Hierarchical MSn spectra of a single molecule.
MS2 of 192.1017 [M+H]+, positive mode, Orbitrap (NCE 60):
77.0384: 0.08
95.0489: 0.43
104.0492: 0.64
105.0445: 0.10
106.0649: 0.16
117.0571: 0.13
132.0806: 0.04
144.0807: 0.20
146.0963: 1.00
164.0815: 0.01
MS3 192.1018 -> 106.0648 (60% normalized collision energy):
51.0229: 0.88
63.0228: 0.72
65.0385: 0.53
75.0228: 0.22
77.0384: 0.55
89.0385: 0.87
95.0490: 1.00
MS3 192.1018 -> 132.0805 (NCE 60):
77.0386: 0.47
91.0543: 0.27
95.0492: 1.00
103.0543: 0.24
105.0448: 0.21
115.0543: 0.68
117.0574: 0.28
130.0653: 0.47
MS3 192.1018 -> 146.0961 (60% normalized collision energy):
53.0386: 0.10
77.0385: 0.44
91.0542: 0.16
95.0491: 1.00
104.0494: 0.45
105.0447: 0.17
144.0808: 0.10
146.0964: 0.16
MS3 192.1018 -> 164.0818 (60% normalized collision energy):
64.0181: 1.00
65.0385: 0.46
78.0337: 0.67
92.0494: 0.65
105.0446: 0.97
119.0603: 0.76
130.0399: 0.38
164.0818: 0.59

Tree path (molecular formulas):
C11H14NO2+ -(C4H6O2)-> C7H8N+
C11H14NO2+ -(C2H4O2)-> C9H10N+
C11H14NO2+ -(CH2O2)-> C10H12N+
1. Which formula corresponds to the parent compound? C11H13NO2
2. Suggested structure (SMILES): C1(C(=O)O)CCCN1c1ccccc1
